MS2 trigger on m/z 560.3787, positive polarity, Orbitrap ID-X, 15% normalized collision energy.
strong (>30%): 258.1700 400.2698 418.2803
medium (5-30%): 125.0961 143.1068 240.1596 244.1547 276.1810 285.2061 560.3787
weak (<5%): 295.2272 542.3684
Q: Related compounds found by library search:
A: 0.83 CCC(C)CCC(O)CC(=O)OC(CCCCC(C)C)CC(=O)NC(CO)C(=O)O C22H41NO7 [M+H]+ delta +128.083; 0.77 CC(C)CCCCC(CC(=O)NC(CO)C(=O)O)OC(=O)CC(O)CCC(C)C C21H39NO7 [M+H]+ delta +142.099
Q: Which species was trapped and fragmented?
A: [M+H]+
Q: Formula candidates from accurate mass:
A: C29H53NO9 (-1.1 ppm), C32H56Cl2FNO (-1.6 ppm), C27H52F3NO7 (+3.3 ppm), C36H50ClN3 (+3.7 ppm), C28H54ClN5O2S (+4.9 ppm); 57 CHNOPSFCl formulas within 5 ppm
Q: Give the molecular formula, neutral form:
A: C29H53NO9
Q: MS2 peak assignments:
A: 418.2803 C21H40NO7+, 400.2698 C21H38NO6+, 276.1810 C13H26NO5+, 258.1700 C13H24NO4+, 244.1547 C12H22NO4+, 240.1596 C13H22NO3+, 143.1068 C8H15O2+, 125.0961 C8H13O+
Q: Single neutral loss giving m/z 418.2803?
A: C8H14O2
Q: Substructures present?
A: carboxylic acid, ester, amide, alcohol
Q: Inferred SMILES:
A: C(C)(C)CCCCC(CC(=O)NC(CO)C(=O)O)OC(=O)CC(CCC(C)C)OC(=O)CC(O)CCC(C)C
